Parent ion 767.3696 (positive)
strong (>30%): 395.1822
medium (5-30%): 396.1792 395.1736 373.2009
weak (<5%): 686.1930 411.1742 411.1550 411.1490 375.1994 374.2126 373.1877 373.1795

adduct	[2M+Na]+
formula	C18H24N6O3
precursor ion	C36H48N12NaO6+
instrument	Bruker timsTOF Pro 2
collision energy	20 eV
ccs	278.8
